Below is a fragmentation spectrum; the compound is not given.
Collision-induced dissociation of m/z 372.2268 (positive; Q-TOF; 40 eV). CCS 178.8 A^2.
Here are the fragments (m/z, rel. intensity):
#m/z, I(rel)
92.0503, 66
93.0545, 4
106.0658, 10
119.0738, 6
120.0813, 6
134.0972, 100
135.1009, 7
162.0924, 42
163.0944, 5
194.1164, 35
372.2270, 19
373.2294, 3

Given [M+H]+, one obtains M = 372.2268 - 1.0073 = 371.2195 Da.
Accurate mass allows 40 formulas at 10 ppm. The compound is C19H28F3N3O (+2.9 ppm, 6 rings plus double bonds).
Subformula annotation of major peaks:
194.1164 C9H15F3N+, loss of C10H14N2O
162.0924 C10H12NO+, loss of C9H17F3N2
120.0813 C8H10N+, loss of C11H19F3N2O
Give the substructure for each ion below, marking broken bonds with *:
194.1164 *CCC1CCN(CC(F)(F)F)CC1
162.0924 *C(=O)C(c1cccnc1)C(C)C
Output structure CC(C)C(C(=O)NCCC1CCN(CC(F)(F)F)CC1)c1cccnc1, formula C19H28F3N3O.
